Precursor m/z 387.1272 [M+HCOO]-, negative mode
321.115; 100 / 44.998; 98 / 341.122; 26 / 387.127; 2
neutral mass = 342.1292
formula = C18H16F2N4O
fragments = 341.122 C18H15F2N4O-, 321.115 C18H14FN4O-
smiles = Cn1cc(-c2cc(CNC(=O)Cc3ccc(F)cc3F)ccn2)cn1
instrument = Orbitrap ID-X
collision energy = NCE 15%
